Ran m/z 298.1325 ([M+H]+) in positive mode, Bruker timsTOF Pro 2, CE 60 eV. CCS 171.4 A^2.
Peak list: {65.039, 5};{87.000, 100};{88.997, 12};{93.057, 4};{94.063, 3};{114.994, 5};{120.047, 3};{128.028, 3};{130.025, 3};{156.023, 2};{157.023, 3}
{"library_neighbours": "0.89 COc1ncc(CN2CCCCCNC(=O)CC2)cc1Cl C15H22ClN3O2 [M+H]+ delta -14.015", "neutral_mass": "297.1244", "candidate_formulas": "C11H21ClFN3O3 (-1.1 ppm), C9H17F2N5O4 (+1.2 ppm), C11H23NO6S (+2.1 ppm), C12H19N5O2S (-2.4 ppm), C14H20ClN3O2 (+2.8 ppm); 28 CHNOPSFCl formulas within 10 ppm", "formula": "C14H20ClN3O2", "fragments": "93.057 C6H7N+, 65.039 C5H5+", "smiles": "CCC1C(=O)NCCCN1Cc1cnc(OC)c(Cl)c1"}
